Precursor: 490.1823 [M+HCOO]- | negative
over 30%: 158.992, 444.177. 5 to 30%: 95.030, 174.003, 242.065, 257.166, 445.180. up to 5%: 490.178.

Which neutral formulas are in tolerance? C23H28FN3O3S (+1.2 ppm), C26H24F5N (+2.7 ppm), C18H37ClNO5PS (+5.0 ppm), C20H32FN3O3S2 (-6.3 ppm), C24H26F3N3S (+9.3 ppm); 167 CHNOPSFCl formulas within 10 ppm
MolecularFormula: C23H28FN3O3S
MS2 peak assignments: 444.177 C23H27FN3O3S-; 257.166 C16H21N2O-; 158.992 C6H4FO2S-
Which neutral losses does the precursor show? CH2O2 (formic acid from the adduct) to 444.177
What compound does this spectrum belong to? N-(1-benzylpyrrolidin-3-yl)-1-(4-fluorobenzenesulfonyl)piperidine-3-carboxamide
Can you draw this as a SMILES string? O=C(NC1CCN(Cc2ccccc2)C1)C1CCCN(S(=O)(=O)c2ccc(F)cc2)C1
Which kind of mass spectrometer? Bruker timsTOF Pro 2
Collision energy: 20/40/60 eV combined
Collision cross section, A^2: 215.4
